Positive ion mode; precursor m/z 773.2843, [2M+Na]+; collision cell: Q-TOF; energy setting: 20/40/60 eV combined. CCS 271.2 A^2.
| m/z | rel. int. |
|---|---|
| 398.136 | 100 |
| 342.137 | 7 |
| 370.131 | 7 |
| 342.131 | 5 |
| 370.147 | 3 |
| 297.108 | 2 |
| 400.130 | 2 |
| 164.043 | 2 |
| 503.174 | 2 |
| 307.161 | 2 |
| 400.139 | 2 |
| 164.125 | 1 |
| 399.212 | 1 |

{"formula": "C18H22ClN5O2", "precursor_ion": "C36H44Cl2N10NaO4+", "groups": "amide; benzene ring; aryl chloride", "smiles": "NC(=O)Cn1cc(C(=O)NCC2(c3cccc(Cl)c3)CCCCC2)nn1"}
